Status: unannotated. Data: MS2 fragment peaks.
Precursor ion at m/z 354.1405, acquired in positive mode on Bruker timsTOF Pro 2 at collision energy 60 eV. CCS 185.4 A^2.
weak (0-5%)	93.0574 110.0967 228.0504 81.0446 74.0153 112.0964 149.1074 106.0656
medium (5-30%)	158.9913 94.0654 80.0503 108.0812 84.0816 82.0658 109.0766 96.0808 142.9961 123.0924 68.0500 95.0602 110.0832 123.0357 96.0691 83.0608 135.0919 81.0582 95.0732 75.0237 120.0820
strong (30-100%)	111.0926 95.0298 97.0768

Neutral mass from [M+H]+: 354.1405 - 1.0073 = 353.1332 Da.
The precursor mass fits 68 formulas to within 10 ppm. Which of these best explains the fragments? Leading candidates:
C15H20FN5O2S +3.0 ppm, 99%
C13H22F2N3O4P +4.6 ppm, 98%
C12H18F3N5O4 +6.0 ppm, 98%
On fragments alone C15H20FN5O2S and C12H18F3N5O4 are a draw. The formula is C15H20FN5O2S (+3.0 ppm, RDBE 8).
Fragment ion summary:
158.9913 C6H4FO2S+, loss of C9H17N5
111.0926 C6H11N2+, loss of C9H10FN3O2S
97.0768 C5H9N2+, loss of C10H12FN3O2S
95.0298 C6H4F+, loss of C9H17N5O2S
94.0654 C6H8N+, loss of C9H13FN4O2S
Rough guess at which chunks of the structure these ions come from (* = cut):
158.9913 *S(=O)(=O)c1ccc(F)cc1
111.0926 *CN1CCC(N*)CC1
97.0768 *NC1CCN(*)CC1
95.0298 *c1ccc(F)cc1
The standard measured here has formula C15H20FN5O2S and structure Cn1cc(CN2CCC(NS(=O)(=O)c3ccc(F)cc3)CC2)nn1.
